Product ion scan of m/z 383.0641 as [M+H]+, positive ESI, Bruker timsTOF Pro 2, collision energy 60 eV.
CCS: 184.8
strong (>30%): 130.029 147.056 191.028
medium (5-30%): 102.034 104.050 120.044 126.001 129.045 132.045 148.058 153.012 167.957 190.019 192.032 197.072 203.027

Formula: C18H14N4O2S2
Name: 2-({[4-oxo-3-(prop-2-en-1-yl)-3H,4H-thieno[3,2-d]pyrimidin-2-yl]sulfanyl}methyl)-3,4-dihydroquinazolin-4-one
Smiles: c1cccc2c(=O)[nH]c(CSc3nc4ccsc4c(=O)n3CC=C)nc12
